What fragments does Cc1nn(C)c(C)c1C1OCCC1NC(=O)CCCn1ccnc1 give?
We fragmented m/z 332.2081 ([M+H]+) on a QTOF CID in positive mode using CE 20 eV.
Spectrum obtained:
332.209=62 C17H26N5O2+
264.171=100 C14H22N3O2+
246.161=2 C14H20N3O+
234.161=7 C13H20N3O+
222.124=29 C11H16N3O2+
196.145=5 C10H18N3O+
179.119=4 C10H15N2O+
154.087=57 C8H12NO2+
137.071=7 C7H9N2O+
111.092=4 C6H11N2+
